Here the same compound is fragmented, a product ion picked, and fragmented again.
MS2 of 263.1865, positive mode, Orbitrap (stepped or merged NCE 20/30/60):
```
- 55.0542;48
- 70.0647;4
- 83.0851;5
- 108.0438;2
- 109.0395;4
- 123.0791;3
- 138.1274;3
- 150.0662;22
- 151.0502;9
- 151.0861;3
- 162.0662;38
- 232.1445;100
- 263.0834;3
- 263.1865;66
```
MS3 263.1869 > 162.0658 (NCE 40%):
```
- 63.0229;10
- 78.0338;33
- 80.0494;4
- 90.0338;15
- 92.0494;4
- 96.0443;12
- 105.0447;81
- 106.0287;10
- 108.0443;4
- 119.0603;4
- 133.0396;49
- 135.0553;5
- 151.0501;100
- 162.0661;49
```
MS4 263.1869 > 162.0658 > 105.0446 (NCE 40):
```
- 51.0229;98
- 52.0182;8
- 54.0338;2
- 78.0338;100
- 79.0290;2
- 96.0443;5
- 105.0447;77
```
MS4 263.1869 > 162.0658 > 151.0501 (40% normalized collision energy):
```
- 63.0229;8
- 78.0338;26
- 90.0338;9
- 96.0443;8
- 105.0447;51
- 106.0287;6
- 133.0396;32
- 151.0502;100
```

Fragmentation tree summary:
C14H23N4O+ -(C6H15N)-> C8H8N3O+ -(C2H3NO)-> C6H5N2+
1. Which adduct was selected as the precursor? [M+H]+
2. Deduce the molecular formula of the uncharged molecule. C14H22N4O
3. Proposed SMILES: CNC(=O)Nc1cnc(N2CCCCC2C)c(C)c1
